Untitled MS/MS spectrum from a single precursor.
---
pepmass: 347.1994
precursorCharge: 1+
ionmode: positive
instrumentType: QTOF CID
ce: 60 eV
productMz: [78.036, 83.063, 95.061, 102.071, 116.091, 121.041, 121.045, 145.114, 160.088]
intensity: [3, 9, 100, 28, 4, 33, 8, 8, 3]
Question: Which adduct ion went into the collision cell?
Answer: [M+H]+
Question: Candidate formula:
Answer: C17H23FN6O
Question: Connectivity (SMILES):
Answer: C1C(F)CN(Cc2nccn2C)C1CN(C)C(=O)Nc1cccnc1
